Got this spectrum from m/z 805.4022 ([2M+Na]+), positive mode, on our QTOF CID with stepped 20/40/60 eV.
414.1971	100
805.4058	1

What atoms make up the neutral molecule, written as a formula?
C21H27F2N3O2
